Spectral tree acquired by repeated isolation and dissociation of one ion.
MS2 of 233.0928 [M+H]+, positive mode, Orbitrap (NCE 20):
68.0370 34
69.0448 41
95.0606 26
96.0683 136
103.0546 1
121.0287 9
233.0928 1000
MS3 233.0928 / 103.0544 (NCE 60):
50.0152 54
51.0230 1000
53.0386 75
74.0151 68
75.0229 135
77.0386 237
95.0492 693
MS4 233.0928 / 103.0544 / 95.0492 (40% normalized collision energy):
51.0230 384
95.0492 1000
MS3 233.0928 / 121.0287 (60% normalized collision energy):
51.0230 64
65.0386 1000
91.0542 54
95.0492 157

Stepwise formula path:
C12H13N2O3+, minus C4H6N2O3 gives C8H7+
C12H13N2O3+, minus C5H8N2O gives C7H5O2+
{"formula": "C12H12N2O3", "class": "Benzene and substituted derivatives / Benzoic acids and derivatives", "smiles": "O=C(O)c1ccc(OCCn2ccnc2)cc1", "name": "Dazoxiben"}
